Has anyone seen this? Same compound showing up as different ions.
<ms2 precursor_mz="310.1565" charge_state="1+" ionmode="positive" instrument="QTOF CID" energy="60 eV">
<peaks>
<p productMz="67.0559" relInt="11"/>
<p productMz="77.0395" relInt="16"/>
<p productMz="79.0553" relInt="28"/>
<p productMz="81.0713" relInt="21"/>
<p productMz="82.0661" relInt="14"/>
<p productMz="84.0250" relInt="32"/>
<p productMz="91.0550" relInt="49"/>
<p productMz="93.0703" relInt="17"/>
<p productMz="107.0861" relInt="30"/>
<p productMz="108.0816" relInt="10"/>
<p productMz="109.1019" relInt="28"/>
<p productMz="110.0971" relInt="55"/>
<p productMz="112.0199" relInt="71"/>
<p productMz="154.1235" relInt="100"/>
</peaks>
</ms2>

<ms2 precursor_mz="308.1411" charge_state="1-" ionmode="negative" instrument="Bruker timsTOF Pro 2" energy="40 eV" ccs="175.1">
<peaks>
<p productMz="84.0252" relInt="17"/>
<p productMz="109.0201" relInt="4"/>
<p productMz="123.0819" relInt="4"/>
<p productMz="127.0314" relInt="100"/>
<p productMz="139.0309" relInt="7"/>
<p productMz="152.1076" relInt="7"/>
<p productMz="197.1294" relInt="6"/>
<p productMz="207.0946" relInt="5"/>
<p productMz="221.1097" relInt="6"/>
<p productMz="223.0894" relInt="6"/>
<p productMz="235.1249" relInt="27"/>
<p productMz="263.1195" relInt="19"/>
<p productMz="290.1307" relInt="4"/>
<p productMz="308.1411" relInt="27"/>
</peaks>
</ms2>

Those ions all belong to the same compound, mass 309.1492 from 310.1565 as [M+H]+, 309.1484 from 308.1411 as [M-H]-.
Formula	C15H20FN3O3
Fragments	from the [M-H]- precursor, 263.1195 C14H16FN2O2-; 235.1249 C13H16FN2O-; 139.0309 C6H4FN2O-; 127.0314 C5H4FN2O-; 84.0252 C4H3FN-
Smiles	NC(=O)C1CCC(C2CCN(C(=O)c3cc(F)c[nH]3)CC2)O1
